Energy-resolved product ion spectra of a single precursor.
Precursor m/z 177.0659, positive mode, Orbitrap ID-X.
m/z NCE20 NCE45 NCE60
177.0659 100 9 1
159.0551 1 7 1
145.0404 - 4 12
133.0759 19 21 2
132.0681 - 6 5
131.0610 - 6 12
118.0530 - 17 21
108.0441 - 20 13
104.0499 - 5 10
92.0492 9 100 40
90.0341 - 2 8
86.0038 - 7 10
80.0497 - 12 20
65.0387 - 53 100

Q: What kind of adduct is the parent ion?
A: [M+H]+
Q: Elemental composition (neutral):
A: C9H8N2O2
Q: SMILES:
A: Cc1[nH]nc2ccc(C(=O)O)cc12
Q: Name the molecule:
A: 3-Methyl-1H-indazole-5-carboxylic acid
